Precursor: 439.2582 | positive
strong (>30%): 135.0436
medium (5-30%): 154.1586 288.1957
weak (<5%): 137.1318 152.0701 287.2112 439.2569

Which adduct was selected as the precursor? [M+H]+
Formula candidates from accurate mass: C18H38N4O6S (-0.6 ppm), C26H34N2O4 (-2.1 ppm), C13H33F3N8O5 (-3.8 ppm), C19H31F5N6 (-4.8 ppm); 43 CHNOPSFCl formulas within 5 ppm
Molecular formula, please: C26H34N2O4
MS2 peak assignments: 288.1957 C18H26NO2+; 154.1586 C10H20N+; 135.0436 C8H7O2+
From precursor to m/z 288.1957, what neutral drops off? C8H9NO2
Translate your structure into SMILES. C1C(C)(C)CC(NC(=O)c2ccc(OC)cc2)CC1(C)CNC(=O)c1ccc(OC)cc1
Instrument: Orbitrap ID-X
Which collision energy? 30% (normalized)
